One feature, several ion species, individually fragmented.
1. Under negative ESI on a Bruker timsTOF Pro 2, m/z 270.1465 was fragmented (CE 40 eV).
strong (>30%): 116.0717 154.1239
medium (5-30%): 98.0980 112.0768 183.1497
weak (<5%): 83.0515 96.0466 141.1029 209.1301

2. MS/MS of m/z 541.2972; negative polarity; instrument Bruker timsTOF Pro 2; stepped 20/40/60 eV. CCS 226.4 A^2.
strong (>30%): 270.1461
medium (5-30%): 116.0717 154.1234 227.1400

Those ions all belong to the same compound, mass 271.1538 from 270.1465 as [M-H]-; 271.1522 from 541.2972 as [2M-H]-.
Q: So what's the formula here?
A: C12H21N3O4
Q: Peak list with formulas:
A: from the [2M-H]- precursor, 270.1461 C12H20N3O4-, 227.1400 C11H19N2O3-, 154.1234 C9H16NO-, 116.0717 C5H10NO2-
Q: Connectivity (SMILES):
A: CC(C)N(CC(=O)O)C(=O)C1CCCN(C(N)=O)C1
Q: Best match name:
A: 2-[1-(1-carbamoylpiperidin-3-yl)-N-(propan-2-yl)formamido]acetic acid
